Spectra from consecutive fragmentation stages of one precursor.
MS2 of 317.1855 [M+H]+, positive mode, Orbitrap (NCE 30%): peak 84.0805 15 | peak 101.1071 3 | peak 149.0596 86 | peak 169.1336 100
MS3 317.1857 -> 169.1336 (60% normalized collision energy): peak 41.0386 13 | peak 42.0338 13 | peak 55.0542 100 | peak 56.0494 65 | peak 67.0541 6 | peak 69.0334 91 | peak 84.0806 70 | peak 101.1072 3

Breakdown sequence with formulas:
C18H25N2O3+ -(C9H8O2)-> C9H17N2O+
formula	C18H24N2O3
smiles	C1CC(NC(=O)C2CC2)CCN1C(=O)c1cc(CC)ccc1O
